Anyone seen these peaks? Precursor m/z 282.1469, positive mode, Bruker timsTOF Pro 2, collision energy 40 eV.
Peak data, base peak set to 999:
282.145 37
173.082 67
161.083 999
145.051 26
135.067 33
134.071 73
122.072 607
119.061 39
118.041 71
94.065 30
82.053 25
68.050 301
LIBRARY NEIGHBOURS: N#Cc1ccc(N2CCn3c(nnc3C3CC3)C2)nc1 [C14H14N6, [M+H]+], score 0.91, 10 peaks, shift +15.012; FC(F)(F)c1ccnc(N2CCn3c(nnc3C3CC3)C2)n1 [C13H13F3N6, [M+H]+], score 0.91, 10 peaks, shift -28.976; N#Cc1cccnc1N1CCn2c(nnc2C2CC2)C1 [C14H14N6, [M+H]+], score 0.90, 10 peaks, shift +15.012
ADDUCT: [M+H]+
FORMULA: C14H15N7
RDBE: 11
GROUPS: nitrile; pyrimidine
SMILES: n1c(C)cc(C#N)nc1N1CCn2c(nnc2C2CC2)C1
